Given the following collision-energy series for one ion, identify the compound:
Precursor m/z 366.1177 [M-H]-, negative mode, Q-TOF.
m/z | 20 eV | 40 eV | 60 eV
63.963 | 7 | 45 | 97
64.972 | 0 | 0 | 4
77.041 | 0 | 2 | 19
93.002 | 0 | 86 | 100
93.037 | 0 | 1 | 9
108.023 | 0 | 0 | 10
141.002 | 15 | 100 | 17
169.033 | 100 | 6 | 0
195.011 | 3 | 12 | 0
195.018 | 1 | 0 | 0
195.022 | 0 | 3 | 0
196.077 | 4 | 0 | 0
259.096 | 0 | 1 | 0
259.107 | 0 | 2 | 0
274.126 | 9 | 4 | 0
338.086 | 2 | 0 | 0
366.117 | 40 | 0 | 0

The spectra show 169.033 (C8H9O2S-) as the strongest signal at low energy, with 93.002 (C2H5O2S-) taking its place at high energy.
{"fragments": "195.011 C9H7O3S-, 169.033 C8H9O2S-, 141.002 C6H5O2S-, 93.002 C2H5O2S-, 77.041 C6H5-, 63.963 O2S-", "formula": "C21H21NO3S", "smiles": "CCS(=O)(=O)c1ccccc1C(=O)NC(C)c1ccc2ccccc2c1"}
